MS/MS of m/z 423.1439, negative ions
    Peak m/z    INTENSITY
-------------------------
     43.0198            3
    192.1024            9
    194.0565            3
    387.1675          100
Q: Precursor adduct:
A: [M+Cl]-
Q: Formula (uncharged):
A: C19H24N4O5
Q: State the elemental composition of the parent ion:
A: C19H24ClN4O5-
Q: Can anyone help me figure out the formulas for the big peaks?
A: 387.1675 C19H23N4O5-; 194.0565 C8H8N3O3-; 192.1024 C11H14NO2-
Q: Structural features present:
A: ester; amide; methoxy; benzene ring; pyrazole
Q: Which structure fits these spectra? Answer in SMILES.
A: CCCCOC(=O)c1ccc(NC(=O)CNC(=O)c2cn(C)nc2OC)cc1
Q: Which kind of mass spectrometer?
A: Orbitrap ID-X
Q: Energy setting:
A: NCE 20%
